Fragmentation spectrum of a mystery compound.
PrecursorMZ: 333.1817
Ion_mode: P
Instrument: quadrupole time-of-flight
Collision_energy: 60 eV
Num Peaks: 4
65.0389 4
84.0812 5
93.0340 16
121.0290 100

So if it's [M+H]+, the molecule itself is 333.1817 - 1.0073 = 332.1744 Da.
Within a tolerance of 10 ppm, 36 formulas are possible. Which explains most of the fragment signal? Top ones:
C11H24N8O2S +0.4 ppm, 100%
C18H24N2O4 +2.5 ppm, 100%
C18H25ClN4 -7.1 ppm, 100%
C18H25ClN4 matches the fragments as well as C18H24N2O4; still, the formula is C18H24N2O4 (+2.5 ppm, RDBE 8).
What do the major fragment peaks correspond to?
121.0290 C7H5O2+, loss of C11H20N2O2
93.0340 C6H5O+, loss of C12H20N2O3
84.0812 C5H10N+, loss of C13H15NO4; tetrahydropyridinium (piperidine type)
65.0389 C5H5+, loss of C13H20N2O4
Everything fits C(=O)(c1ccccc1OCC(N)=O)N1CCCC(OCC2CC2)C1, a C18H24N2O4 molecule.
Be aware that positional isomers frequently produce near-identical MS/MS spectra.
